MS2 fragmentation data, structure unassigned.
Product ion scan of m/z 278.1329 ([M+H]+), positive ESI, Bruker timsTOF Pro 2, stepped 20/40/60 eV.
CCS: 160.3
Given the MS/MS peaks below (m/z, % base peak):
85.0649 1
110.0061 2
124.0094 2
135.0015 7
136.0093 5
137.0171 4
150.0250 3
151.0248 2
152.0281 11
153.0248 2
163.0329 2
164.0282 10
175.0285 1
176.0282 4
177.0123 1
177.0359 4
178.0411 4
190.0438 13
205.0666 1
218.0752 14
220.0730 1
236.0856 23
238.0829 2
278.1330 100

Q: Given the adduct [M+H]+, what is the neutral mass? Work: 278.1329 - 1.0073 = 277.1256 Da.
We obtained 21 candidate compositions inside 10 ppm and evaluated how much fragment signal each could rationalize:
C8H18F3N3O4 +2.5 ppm, 62%
C14H19N3OS +2.7 ppm, 91%
C13H21ClFNO2 +4.1 ppm, 66%
The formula C14H19N3OS best accounts for the observed fragments, at +2.7 ppm and RDBE 7.
Annotated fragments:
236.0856 C11H14N3OS+, loss of propene (C3H6)
218.0752 C11H12N3S+, loss of C3H8O
190.0438 C9H8N3S+, loss of C5H12O
164.0282 C7H6N3S+, loss of C7H14O
152.0281 C6H6N3S+, loss of C8H14O
Cleavage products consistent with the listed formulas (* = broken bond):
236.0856 *OC1CCCN(c2ncnc3sccc23)C1
218.0752 *C1CCCN(c2ncnc3sccc23)C1
152.0281 *N(*)c1ncnc2sccc12
In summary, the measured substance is CC(C)OC1CCCN(c2ncnc3sccc23)C1, of composition C14H19N3OS.
